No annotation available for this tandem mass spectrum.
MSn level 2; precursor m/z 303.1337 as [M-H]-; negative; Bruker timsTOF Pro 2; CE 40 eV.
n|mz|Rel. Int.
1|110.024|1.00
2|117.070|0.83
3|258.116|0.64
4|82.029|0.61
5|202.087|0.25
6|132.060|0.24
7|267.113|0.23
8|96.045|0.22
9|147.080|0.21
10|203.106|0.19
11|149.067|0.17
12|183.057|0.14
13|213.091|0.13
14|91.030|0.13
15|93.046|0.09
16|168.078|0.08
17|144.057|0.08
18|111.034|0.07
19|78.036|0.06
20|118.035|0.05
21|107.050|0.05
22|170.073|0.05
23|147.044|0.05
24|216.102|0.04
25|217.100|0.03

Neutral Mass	304.1423
Precursor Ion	C16H19N2O4-
Fragments	202.087 C12H12NO2-; 132.060 C9H8O-; 117.070 C9H9-; 110.024 C5H4NO2-; 82.029 C4H4NO-
Formula	C16H20N2O4
Rdbe	8
Groups	amide; alcohol; methoxy; benzene ring; pyrrolidine
Smiles	COc1cccc(C2(C(=O)N3CCC(O)(C(N)=O)C3)CC2)c1
